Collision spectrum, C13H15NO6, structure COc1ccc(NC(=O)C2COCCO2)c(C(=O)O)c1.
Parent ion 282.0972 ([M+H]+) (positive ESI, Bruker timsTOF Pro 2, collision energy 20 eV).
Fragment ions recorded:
m/z|Int.
73.029|132
87.045|180
150.056|529
168.066|211
174.055|23
178.050|359
192.066|34
264.087|1000
282.097|25
Ion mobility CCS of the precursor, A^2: 159.3
